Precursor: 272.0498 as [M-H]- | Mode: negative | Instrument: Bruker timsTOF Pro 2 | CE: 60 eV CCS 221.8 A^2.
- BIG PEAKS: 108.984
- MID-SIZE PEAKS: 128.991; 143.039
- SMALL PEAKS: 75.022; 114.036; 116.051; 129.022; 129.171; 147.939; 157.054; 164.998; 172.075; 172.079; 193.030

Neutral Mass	273.0568
Precursor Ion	C12H12ClFNO3-
Formula	C12H13ClFNO3
Rdbe	6
Smiles	CCC(C(=O)O)N(C)C(=O)c1ccc(Cl)c(F)c1
